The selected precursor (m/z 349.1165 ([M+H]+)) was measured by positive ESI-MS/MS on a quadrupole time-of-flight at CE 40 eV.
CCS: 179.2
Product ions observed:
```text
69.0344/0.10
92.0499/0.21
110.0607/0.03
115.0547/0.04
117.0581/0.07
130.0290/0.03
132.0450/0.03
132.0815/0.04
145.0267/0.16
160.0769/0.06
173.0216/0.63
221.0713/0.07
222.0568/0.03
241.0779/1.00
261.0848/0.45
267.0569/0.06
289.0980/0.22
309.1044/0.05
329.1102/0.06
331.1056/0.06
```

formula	C18H15F3N2O2
groups	amide, benzene ring, trifluoromethyl
smiles	O=C(Nc1cccc(NC(=O)C2CC2)c1)c1ccccc1C(F)(F)F
